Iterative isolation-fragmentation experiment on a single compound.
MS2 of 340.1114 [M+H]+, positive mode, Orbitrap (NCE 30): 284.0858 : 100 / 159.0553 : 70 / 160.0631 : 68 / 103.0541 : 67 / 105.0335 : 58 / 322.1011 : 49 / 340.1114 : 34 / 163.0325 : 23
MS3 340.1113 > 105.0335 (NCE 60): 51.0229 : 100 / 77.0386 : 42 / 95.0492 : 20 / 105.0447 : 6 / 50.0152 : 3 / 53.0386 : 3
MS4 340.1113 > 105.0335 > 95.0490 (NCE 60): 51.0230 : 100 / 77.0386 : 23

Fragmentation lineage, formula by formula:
C18H18N3O2S+ -(C11H13N3OS)-> C7H5O+
Q: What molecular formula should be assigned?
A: C18H17N3O2S
Q: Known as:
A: N-(4-{[(5-PHENYL-1,3,4-OXADIAZOL-2-YL)METHYL]SULFANYL}PHENYL)PROPANAMIDE
Q: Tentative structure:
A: CCC(=O)Nc1ccc(SCc2nnc(-c3ccccc3)o2)cc1
